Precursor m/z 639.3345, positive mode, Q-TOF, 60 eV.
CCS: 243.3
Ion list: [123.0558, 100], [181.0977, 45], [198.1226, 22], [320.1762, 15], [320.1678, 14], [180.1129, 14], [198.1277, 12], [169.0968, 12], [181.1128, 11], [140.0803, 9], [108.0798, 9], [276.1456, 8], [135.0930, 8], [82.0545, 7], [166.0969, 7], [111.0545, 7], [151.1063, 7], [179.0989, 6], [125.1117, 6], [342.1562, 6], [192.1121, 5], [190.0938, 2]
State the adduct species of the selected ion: [2M+H]+. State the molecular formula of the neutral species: C15H21N5O3. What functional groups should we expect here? amide; pyrazole. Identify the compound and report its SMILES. C1OCC(NC(=O)c2n[nH]c(C)c2C)C1Oc1cnn(CC)c1. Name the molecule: N-[(3S,4S)-4-[(1-ethyl-1H-pyrazol-4-yl)oxy]oxolan-3-yl]-4,5-dimethyl-1H-pyrazole-3-carboxamide.
